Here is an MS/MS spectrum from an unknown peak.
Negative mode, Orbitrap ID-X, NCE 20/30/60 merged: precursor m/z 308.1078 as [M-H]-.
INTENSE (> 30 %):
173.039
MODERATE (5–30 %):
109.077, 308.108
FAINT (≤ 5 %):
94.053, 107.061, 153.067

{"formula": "C14H19N3O3S", "smiles": "CCc1ccc(O)c(NS(=O)(=O)c2c(C)nn(C)c2C)c1"}
